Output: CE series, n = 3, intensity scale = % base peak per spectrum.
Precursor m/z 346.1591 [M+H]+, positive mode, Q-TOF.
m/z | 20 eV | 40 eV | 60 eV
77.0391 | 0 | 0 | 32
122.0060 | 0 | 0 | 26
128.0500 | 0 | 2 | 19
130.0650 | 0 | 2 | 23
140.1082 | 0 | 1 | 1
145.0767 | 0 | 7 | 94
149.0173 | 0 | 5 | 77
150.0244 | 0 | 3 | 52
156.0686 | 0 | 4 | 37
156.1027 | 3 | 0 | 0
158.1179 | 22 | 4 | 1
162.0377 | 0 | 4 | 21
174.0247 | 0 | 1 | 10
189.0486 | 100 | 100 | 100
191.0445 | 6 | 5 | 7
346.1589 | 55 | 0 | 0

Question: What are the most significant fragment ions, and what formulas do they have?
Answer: 189.0486 C10H9N2S+; 174.0247 C9H6N2S+; 162.0377 C9H8NS+; 158.1179 C8H16NO2+; 150.0244 C7H6N2S+; 149.0173 C7H5N2S+; 122.0060 C6H4NS+; 77.0391 C6H5+
Question: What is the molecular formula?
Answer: C18H23N3O2S
Question: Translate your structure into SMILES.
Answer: CC1CC(C(=O)O)CC(C)N1Cc1csc(Nc2ccccc2)n1
